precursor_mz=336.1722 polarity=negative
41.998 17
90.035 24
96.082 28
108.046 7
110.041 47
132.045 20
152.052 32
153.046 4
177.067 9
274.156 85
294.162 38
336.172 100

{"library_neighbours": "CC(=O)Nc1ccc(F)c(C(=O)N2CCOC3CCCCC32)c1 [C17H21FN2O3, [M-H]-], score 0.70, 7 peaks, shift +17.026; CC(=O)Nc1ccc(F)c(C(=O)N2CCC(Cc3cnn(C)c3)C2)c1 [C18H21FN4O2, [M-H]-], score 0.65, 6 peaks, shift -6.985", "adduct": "[M-H]-", "formula": "C17H24FN3O3", "smiles": "CCC(CO)N1CCN(C(=O)c2cc(NC(C)=O)ccc2F)CC1", "instrument": "Orbitrap ID-X, MSn scans merged into one pseudo-MS2", "collision_energy": "stepped or merged NCE 20/30/40/60"}
